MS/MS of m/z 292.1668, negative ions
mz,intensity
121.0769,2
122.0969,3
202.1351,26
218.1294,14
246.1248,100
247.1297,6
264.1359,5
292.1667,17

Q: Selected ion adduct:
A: [M-H]-
Q: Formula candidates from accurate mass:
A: C15H23N3O3 (+0.5 ppm), C13H25F2N3S (+1.2 ppm), C12H24FN3O4 (-3.4 ppm); 14 CHNOPSFCl formulas within 10 ppm
Q: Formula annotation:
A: C15H23N3O3
Q: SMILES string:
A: CCOC(=O)C(NC(=O)C1CCn2cncc2C1)C(C)C
Q: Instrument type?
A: Bruker timsTOF Pro 2
Q: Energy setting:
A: 20 eV
Q: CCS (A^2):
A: 172.0
